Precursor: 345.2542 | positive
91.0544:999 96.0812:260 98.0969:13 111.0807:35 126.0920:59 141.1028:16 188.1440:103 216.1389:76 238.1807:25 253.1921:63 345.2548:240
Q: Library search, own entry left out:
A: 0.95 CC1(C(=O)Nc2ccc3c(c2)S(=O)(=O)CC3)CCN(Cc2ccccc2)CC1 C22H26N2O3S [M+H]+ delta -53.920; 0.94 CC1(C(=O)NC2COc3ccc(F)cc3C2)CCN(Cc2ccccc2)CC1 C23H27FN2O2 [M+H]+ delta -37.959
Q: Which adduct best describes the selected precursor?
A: [M+H]+
Q: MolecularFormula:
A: C21H32N2O2
Q: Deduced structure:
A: CC1CC(NC(=O)C2(C)CCN(Cc3ccccc3)CC2)CC(C)O1
Q: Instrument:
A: Bruker timsTOF Pro 2
Q: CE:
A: 40 eV
Q: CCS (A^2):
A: 196.7
